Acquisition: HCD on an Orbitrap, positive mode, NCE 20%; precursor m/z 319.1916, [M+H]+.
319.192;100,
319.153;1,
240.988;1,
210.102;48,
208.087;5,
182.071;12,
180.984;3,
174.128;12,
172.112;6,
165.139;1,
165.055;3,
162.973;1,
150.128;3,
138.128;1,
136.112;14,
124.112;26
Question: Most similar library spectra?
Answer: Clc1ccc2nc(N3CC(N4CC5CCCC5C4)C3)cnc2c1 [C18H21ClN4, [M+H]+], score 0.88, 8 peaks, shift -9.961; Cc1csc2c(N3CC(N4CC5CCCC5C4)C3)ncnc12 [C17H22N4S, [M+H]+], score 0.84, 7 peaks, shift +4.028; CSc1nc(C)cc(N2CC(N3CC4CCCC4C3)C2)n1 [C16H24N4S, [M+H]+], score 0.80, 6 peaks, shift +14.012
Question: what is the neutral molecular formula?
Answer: C20H22N4
Question: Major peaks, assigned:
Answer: 210.102 C13H12N3+, 208.087 C13H10N3+, 182.071 C11H8N3+, 136.112 C9H14N+, 124.112 C8H14N+
Question: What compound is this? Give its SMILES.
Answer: N#Cc1cc(N2CC(N3CC4CCCC4C3)C2)nc2ccccc12
Question: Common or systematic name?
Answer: 2-(3-{octahydrocyclopenta[c]pyrrol-2-yl}azetidin-1-yl)quinoline-4-carbonitrile
